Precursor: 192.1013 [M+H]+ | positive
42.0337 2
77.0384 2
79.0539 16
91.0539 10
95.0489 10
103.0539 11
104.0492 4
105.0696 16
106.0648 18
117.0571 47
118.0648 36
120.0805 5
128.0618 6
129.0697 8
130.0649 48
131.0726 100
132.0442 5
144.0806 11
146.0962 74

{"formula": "C11H13NO2", "fragments": "146.0962 C10H12N+; 131.0726 C9H9N+; 130.0649 C9H8N+", "diagnostic_ions": "91.0539 = benzyl/tropylium", "groups": "carboxylic acid, aniline nitrogen, benzene ring", "smiles": "C1(C)CC(C(=O)O)c2ccccc2N1", "name": "2-methyl-1,2,3,4-tetrahydroquinoline-4-carboxylic acid", "instrument": "Orbitrap ID-X", "collision_energy": "NCE 60"}
